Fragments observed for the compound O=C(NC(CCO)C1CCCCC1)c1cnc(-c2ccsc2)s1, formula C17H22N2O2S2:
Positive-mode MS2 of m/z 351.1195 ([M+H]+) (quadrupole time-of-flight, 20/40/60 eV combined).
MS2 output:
351.1220 <100> = C17H23N2O2S2+
211.0002 <18> = C8H7N2OS2+
193.9737 <6> = C8H4NOS2+
167.9948 <68> = C7H6NS2+
165.9785 <8> = C7H4NS2+
136.0223 <2>
126.9676 <2>
81.0704 <2> = C6H9+
CCS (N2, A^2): 191.5
